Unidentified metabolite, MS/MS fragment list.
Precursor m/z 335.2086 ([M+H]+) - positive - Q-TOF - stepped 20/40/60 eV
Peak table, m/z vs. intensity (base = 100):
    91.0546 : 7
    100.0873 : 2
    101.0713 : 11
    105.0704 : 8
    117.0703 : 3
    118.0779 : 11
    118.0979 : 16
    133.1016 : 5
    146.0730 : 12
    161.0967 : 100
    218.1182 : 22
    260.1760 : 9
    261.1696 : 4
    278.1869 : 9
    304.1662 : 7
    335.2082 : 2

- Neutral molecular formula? C17H26N4O3
- Propose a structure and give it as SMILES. CNC(=O)NCCNC(=O)CNC(=O)c1ccc(C(C)(C)C)cc1
